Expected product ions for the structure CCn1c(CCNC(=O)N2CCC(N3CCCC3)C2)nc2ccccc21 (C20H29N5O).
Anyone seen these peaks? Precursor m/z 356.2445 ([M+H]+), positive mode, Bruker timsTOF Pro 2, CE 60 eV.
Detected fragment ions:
MZ = [132.0687,216.1139,145.0766,173.1077,160.1003,188.0821,131.0607,159.0918,113.1082,92.0500,158.0845];
intensity = [100,43,34,23,22,12,8,6,6,3,3];
Collision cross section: 193.2
